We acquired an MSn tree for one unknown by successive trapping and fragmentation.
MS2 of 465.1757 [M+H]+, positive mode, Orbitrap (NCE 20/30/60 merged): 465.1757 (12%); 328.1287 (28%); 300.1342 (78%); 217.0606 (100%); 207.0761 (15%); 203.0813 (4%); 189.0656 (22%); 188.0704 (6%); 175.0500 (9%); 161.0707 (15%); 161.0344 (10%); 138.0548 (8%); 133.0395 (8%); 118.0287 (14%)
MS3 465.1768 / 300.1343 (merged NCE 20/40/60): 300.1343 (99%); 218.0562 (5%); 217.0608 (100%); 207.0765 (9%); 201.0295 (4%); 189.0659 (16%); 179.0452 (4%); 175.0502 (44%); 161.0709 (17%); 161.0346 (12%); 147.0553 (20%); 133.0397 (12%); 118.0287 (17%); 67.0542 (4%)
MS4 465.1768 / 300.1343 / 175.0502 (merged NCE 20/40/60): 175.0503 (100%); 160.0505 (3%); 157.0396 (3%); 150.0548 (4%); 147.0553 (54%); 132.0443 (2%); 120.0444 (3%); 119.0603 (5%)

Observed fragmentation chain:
C24H25N4O6+, minus C8H7NO3 gives C16H18N3O3+, minus C7H11NO gives C9H7N2O2+
formula	C24H24N4O6
smiles	C(=O)(Nc1ccc2c(c1)OCO2)C1CCN(C(=O)c2ccc3c(=O)n(CC)c(=O)[nH]c3c2)CC1
